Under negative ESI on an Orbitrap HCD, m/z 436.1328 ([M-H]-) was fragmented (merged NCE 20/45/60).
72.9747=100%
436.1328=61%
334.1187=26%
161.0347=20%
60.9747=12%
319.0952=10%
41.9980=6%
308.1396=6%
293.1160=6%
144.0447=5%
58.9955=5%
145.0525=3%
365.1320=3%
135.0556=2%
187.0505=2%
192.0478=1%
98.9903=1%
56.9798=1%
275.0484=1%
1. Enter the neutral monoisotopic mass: 437.1409
2. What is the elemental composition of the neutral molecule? C23H23N3O4S
3. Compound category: Benzene and substituted derivatives
4. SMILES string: COc1ccc2[nH]cc(CCNC(=O)c3ccc(NC(=O)C4=CSCCO4)cc3)c2c1
5. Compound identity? N-(4-{[2-(5-METHOXY-1H-INDOL-3-YL)ETHYL]CARBAMOYL}PHENYL)-5,6-DIHYDRO-1,4-OXATHIINE-2-CARBOXAMIDE
